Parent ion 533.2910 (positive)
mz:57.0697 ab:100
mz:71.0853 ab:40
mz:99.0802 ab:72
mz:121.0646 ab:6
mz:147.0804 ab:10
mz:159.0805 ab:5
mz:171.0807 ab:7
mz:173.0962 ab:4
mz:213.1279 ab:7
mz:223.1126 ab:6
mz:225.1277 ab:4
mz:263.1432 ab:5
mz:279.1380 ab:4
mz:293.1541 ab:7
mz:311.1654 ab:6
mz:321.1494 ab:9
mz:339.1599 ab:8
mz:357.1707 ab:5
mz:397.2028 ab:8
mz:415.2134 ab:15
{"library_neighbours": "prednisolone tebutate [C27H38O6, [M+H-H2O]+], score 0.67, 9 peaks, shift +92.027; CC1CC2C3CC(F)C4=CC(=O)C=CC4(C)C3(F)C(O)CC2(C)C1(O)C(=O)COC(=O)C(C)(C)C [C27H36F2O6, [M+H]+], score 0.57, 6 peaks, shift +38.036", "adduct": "[M+H]+", "formula": "C30H41FO7", "fragments": "321.1494 C18H22FO4+, 147.0804 C10H11O+, 99.0802 C6H11O+, 71.0853 C5H11+, 57.0697 C4H9+", "rdbe": "10", "smiles": "CC(C)(C)CC(=O)OCC(=O)C12OC(C)(C)OC1CC1C3CCC4=CC(=O)C=CC4(C)C3(F)C(O)CC12C", "name": "Triamcinolone hexacetonide", "instrument": "Orbitrap ID-X", "collision_energy": "stepped or merged NCE 20/30/60"}
